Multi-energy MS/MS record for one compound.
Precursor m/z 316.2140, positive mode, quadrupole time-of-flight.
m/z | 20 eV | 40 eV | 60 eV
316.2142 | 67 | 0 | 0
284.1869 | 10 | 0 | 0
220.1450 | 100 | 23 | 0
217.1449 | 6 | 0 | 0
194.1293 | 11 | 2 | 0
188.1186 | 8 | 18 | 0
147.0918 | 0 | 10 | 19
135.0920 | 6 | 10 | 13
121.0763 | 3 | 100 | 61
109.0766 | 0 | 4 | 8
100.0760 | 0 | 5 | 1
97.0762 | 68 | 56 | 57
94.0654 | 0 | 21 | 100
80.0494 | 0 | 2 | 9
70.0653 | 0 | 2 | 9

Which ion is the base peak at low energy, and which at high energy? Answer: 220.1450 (C12H18N3O+) and 94.0654 (C6H8N+), respectively.
adduct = [M+H]+
fragments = 284.1869 C16H22N5+; 220.1450 C12H18N3O+; 194.1293 C10H16N3O+; 188.1186 C11H14N3+; 147.0918 C9H11N2+; 135.0920 C8H11N2+; 121.0763 C7H9N2+; 97.0762 C5H9N2+
formula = C17H25N5O
smiles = CCc1ncc(CN2CC(OC)CC2c2nc(C)c(C)[nH]2)cn1
